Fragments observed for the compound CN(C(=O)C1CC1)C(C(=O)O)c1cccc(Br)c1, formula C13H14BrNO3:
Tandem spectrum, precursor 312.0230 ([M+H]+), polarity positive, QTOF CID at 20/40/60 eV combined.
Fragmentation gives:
LARGE: 134.0370 / 197.9918 / 243.9974. MEDIUM: 212.9555. SMALL: 78.0473 / 266.0192.
